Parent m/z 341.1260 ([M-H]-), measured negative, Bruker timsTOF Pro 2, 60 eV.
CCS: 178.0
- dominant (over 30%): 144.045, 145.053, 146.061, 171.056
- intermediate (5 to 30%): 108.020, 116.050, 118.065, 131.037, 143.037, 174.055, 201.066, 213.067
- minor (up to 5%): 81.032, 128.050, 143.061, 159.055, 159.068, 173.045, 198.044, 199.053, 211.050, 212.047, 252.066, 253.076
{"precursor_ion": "C17H17N4O4-", "formula": "C17H18N4O4", "rdbe": "11", "groups": "carboxylic acid; amide; lactam; benzene ring; pyrazole", "smiles": "CC(C)(C(=O)O)n1cc(NC(=O)c2ccc3c(c2)CCC(=O)N3)cn1"}
